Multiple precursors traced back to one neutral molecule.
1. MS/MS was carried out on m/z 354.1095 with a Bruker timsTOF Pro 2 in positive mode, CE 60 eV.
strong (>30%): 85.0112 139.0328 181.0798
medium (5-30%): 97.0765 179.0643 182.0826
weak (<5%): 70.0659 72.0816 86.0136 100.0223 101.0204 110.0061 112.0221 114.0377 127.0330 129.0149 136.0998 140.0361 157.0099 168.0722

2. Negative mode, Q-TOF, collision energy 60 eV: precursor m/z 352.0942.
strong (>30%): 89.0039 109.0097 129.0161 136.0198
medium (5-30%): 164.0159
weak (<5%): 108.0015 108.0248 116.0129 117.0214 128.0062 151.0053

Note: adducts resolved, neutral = 353.1022 from 354.1095 as [M+H]+, 353.1015 from 352.0942 as [M-H]-.
1. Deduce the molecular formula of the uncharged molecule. C16H17F2N3O2S
2. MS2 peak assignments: from the [M+H]+ precursor, 181.0798 C9H13N2S+, 157.0099 C7H3F2O2+, 139.0328 C6H7N2S+, 127.0330 C5H7N2S+
3. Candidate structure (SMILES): O=C(NCCc1csc(N2CCCC2)n1)c1c(F)ccc(O)c1F
